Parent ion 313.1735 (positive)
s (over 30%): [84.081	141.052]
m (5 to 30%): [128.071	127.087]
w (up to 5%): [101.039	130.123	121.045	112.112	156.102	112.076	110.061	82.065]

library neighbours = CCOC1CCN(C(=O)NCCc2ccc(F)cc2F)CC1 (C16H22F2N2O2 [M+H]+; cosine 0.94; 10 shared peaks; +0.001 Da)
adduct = [M+H]+
candidate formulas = C13H23F3N2O3 (+0.5 ppm), C16H22F2N2O2 (+4.1 ppm), C15H30ClFOS (-8.9 ppm); 28 CHNOPSFCl formulas within 10 ppm
formula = C16H22F2N2O2
fragments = 141.052 C8H7F2+, 128.071 C6H10NO2+, 127.087 C6H11N2O+, 101.039 C8H5+, 84.081 C5H10N+
diagnostic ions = 84.081 = tetrahydropyridinium (piperidine type)
name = N-[1-(3,4-difluorophenyl)ethyl]-3-ethoxypiperidine-1-carboxamide
smiles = CCOC1CCCN(C(=O)NC(C)c2ccc(F)c(F)c2)C1
instrument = Bruker timsTOF Pro 2
collision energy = 40 eV
